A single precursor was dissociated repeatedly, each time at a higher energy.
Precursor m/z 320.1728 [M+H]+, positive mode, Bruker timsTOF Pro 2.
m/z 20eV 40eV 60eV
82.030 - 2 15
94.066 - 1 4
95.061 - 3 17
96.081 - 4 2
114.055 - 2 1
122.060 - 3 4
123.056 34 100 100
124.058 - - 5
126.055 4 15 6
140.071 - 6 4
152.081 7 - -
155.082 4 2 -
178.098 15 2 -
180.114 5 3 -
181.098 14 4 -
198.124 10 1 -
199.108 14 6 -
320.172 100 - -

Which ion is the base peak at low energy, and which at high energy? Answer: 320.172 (C15H22N5O3+) and 123.056 (C6H7N2O+), respectively.
FRAGMENTS	198.124 C9H16N3O2+; 181.098 C9H13N2O2+; 178.098 C9H12N3O+; 126.055 C6H8NO2+; 123.056 C6H7N2O+; 95.061 C5H7N2+; 82.030 C4H4NO+
FORMULA	C15H21N5O3
SMILES	CNC(=O)C1CC(=O)N(C2CN(C(=O)c3nc(C)[nH]c3C)C2)C1
